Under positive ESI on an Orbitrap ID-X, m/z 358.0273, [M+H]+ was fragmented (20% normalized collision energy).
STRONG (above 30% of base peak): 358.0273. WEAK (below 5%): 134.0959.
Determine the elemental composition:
C15H14Cl3N3O
Q: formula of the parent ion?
C15H15Cl3N3O+
Structural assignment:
Cc1ccnc(C(C)C)c1NC(=O)c1cc(Cl)c(Cl)nc1Cl
